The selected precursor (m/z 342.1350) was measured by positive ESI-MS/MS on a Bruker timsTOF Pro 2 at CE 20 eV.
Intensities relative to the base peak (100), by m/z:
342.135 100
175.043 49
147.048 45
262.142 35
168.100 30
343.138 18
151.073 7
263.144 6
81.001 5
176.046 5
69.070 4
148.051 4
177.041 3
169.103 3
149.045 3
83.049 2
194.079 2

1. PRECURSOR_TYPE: [M+H]+
2. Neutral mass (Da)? 341.1272
3. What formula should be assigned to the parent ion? C14H23F3NO3S+
4. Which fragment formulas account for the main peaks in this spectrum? 262.142 C13H19F3NO+, 175.043 C7H11O3S+, 168.100 C7H13F3N+, 151.073 C7H10F3+, 147.048 C6H11O2S+, 81.001 CH5O2S+, 69.070 C5H9+
5. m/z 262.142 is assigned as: C13H19F3NO+
6. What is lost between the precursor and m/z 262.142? CH4O2S
7. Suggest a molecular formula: C14H22F3NO3S
8. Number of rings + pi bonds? 3
9. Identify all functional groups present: amide; trifluoromethyl
10. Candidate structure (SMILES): CS(=O)(=O)CC1(CC(=O)NC2CCCCC2C(F)(F)F)CC1
